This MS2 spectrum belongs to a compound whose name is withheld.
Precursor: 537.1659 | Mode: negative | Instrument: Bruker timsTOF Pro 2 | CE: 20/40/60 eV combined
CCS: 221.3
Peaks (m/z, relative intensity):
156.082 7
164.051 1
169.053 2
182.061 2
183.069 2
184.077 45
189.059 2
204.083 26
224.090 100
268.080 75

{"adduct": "[2M-H]-", "formula": "C13H13F2NO3", "smiles": "c1ccc(CC(=O)O)cc1NC(=O)C1(C)CC1(F)F"}
